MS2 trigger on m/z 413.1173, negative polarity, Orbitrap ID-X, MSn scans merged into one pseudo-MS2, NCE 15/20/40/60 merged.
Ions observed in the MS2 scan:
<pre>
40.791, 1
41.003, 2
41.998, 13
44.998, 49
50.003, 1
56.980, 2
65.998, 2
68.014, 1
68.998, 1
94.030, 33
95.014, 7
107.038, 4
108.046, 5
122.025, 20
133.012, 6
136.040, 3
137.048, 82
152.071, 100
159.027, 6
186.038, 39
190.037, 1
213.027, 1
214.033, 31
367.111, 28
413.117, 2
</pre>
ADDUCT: [M+HCOO]-
FORMULA: C20H20N2O3S
FRAGMENTS: 367.111 C20H19N2O3S-; 214.033 C12H8NOS-; 186.038 C11H8NS-; 159.027 C10H7S-; 152.071 C8H10NO2-; 137.048 C7H7NO2-; 108.046 C6H6NO-; 41.998 CNO-
DIAGNOSTIC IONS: 41.998 = cyanate
SMILES: COc1cc(NC(=O)NCc2ccccc2-c2ccsc2)cc(OC)c1
